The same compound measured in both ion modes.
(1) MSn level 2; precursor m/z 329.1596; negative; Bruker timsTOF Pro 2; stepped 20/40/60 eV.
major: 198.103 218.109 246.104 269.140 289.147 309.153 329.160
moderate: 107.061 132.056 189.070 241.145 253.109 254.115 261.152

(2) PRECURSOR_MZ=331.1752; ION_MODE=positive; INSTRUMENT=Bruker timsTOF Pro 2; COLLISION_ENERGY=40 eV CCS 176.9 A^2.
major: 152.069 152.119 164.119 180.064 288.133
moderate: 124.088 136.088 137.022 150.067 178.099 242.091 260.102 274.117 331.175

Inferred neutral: 330.1669 from 329.1596 as [M-H]-, 330.1679 from 331.1752 as [M+H]+
Suggest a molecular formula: C15H21F3N4O. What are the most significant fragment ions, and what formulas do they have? from the [M+H]+ precursor, 288.133 C13H17F3N3O+; 242.091 C11H11F3N3+; 180.064 C7H9F3NO+; 178.099 C9H12N3O+; 152.069 C6H9F3N+. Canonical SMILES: CCn1nc(NC(=O)C2CN(C)CC2C(F)(F)F)cc1C1CC1.
